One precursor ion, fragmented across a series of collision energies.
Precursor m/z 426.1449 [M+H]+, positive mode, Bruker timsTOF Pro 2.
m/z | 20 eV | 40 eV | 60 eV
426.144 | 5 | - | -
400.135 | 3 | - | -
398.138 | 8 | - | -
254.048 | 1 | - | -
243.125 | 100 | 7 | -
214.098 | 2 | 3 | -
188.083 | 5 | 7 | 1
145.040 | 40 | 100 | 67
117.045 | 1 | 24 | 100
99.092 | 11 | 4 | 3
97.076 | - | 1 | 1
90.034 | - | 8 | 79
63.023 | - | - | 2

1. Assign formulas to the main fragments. 145.040 C8H5N2O+, 117.045 C7H5N2+, 99.092 C5H11N2+, 90.034 C6H4N+
2. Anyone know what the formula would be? C20H20ClN7O2
3. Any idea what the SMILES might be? O=C(CN1CCN(C(=O)c2cccc(-n3cnnn3)c2)CC1)Nc1ccccc1Cl
